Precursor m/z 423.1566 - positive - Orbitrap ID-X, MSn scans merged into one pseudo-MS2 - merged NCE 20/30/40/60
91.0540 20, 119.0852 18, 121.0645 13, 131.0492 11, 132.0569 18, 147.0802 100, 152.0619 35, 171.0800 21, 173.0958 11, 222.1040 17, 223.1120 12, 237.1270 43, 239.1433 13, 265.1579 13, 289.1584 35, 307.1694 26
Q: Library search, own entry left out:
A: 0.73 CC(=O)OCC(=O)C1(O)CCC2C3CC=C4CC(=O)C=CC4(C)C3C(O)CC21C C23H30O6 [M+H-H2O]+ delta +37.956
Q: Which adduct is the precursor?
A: [M+H-H2O]+
Q: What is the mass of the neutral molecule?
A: 440.1600
Q: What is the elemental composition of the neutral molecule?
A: C21H29O8P
Q: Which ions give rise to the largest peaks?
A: 307.1694 C21H23O2+, 289.1584 C21H21O+, 237.1270 C17H17O+, 152.0619 C12H8+, 147.0802 C10H11O+
Q: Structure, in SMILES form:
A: CC12C=CC(=O)C=C1CCC1C2C(O)CC2(C)C1CCC2(O)C(=O)COP(=O)(O)O
Q: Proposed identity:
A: Prednisolone phosphate
